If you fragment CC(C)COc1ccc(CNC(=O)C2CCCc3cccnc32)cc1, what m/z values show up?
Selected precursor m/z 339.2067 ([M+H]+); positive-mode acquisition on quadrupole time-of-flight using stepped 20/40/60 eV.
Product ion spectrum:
77.0387 ... 7
107.0493 ... 100
132.0813 ... 3
163.1122 ... 35
339.2075 ... 7
Collision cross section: 196.3
